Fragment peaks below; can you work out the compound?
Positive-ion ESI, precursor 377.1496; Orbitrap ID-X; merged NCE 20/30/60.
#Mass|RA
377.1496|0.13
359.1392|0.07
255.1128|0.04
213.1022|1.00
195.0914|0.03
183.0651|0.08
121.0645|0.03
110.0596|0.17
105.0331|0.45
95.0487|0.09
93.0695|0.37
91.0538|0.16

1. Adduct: [M+H]+
2. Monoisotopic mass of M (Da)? 376.1423
3. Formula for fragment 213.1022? C13H13N2O+
4. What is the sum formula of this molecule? C22H20N2O4
5. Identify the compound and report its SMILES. O=C(Nc1cccc(NC(=O)C2C3CC4OC(=O)C2C4C3)c1)c1ccccc1
